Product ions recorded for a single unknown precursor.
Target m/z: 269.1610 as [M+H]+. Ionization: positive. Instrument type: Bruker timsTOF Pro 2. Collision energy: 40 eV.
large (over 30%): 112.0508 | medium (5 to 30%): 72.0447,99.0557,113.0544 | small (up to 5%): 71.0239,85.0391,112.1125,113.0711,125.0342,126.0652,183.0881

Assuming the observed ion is [M+H]+, M is 269.1610 - 1.0073 = 268.1537 Da.
Note: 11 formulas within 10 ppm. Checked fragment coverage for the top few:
C12H20N4O3 +0.7 ppm, 96%
C10H25N2O4P -5.5 ppm, 79%
C10H17FN8 -8.6 ppm, 93%
m/z 183.0881 is explained by C12H20N4O3 as C7H11N4O2+; no subformula of C10H17FN8 matches it.
Assigned: C12H20N4O3; ppm error +0.7; rings + double bonds 5.
Product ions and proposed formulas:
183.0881 C7H11N4O2+, loss of C5H10O
112.0508 C4H6N3O+, loss of C8H15NO2
72.0447 C3H6NO+, loss of C9H15N3O2
Fragmentation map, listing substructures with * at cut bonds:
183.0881 *CCN(*)C(=O)Cn1ncn(C)c1=O
112.0508 *Cn1ncn(C)c1=O
It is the C12H20N4O3 compound drawn as CCC1(C)COCCN1C(=O)Cn1ncn(C)c1=O.
